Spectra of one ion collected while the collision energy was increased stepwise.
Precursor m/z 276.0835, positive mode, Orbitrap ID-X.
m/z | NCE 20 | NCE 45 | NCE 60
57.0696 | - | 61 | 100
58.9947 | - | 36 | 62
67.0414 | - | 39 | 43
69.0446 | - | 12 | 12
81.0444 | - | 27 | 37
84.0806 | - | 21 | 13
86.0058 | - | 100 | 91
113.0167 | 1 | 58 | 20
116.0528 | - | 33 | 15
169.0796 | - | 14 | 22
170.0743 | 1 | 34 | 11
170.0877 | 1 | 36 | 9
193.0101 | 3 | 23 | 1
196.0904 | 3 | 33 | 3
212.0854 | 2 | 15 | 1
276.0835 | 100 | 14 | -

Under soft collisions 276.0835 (C10H18N3O2S2+) leads; under hard collisions 57.0696 (C4H9+) leads.
{"adduct": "[M+H]+", "fragments": "196.0904 C9H14N3S+, 170.0743 C7H12N3S+, 169.0796 C8H13N2S+, 86.0058 C3H4NS+, 58.9947 C2H3S+, 57.0696 C4H9+", "formula": "C10H17N3O2S2", "smiles": "O=S(C)(=O)C1CN(c2nc(C(C)(C)C)ns2)C1"}
